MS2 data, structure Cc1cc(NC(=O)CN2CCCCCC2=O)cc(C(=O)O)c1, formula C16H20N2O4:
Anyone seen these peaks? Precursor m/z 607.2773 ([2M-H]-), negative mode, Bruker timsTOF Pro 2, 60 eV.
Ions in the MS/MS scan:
- tall (over 30%): 163.0876 259.1448 303.1349
- medium (5 to 30%): 106.0655 152.0713
- short (up to 5%): 124.0765 126.0926
Collision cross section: 247.8
